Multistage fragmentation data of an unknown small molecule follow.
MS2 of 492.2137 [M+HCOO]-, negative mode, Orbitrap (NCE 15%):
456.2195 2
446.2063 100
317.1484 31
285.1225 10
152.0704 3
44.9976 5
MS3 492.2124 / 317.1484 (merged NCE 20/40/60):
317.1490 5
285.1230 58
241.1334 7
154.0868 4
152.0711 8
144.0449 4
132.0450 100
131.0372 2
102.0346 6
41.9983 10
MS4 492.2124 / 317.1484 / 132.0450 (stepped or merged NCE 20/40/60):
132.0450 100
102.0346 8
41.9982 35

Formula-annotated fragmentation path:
C27H30N3O6-, minus C10H9NO2 gives C17H21N2O4-, minus C9H15NO3 gives C8H6NO-
FORMULA	C26H29N3O4
SMILES	COC(=O)C(Cc1c[nH]c2ccccc12)NC(=O)C(CC(C)C)N1Cc2ccccc2C1=O
NAME	EiM08-03966
